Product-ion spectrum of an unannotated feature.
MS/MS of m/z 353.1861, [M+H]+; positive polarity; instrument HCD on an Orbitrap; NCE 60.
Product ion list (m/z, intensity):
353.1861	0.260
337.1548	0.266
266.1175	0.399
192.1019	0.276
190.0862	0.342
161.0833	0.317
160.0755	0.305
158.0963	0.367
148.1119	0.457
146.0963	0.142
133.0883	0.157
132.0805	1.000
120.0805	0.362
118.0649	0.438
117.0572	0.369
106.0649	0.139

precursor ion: C21H25N2O3+
formula: C21H24N2O3
class: Organoheterocyclic compounds > Quinolines and derivatives > Aminoquinolines and derivatives
np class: Alkaloids > Tryptophan alkaloids > Aspidosperma type
groups: lactam; methoxy; tertiary amine; benzene ring; piperidine
smiles: COc1cc2c(cc1OC)N1C(=O)CC34C=CCN5CCC2C(CC3)C514
